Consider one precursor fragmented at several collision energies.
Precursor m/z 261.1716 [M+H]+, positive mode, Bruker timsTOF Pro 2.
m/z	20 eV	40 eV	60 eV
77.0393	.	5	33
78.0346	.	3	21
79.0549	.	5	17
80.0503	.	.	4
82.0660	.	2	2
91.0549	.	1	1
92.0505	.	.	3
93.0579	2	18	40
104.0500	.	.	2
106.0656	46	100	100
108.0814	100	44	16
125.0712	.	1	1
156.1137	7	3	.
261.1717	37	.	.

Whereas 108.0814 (C7H10N+) is the most intense fragment under gentle conditions, 106.0656 (C7H8N+) prevails under harsh ones.
Fragments	108.0814 C7H10N+, 106.0656 C7H8N+, 93.0579 C6H7N+, 79.0549 C6H7+, 78.0346 C5H4N+, 77.0393 C6H5+
Formula	C14H20N4O
Name	(3aR,7aS)-1-methyl-5-[(2-methylpyridin-3-yl)methyl]-octahydro-1H-imidazo[4,5-c]pyridin-2-one
Smiles	Cc1ncccc1CN1CCC2C(C1)NC(=O)N2C
